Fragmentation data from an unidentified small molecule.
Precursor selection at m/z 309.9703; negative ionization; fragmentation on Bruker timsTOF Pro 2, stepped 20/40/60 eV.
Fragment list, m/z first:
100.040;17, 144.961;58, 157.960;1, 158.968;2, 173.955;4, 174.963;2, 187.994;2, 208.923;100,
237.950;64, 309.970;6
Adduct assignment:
[M-H]-
State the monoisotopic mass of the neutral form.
310.9786
What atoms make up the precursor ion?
C10H10Cl2NO4S-
Which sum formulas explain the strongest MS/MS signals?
237.950 C7H6Cl2NO2S-, 208.923 C6H3Cl2O2S-, 144.961 C6H3Cl2-
Write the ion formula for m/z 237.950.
C7H6Cl2NO2S-
Which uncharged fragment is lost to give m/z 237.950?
C3H4O2
Write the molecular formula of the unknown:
C10H11Cl2NO4S
double_bond_equivalents:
5
What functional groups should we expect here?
carboxylic acid, sulfonamide, benzene ring, aryl chloride
Any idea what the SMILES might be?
CC(C(=O)O)N(C)S(=O)(=O)c1ccc(Cl)cc1Cl
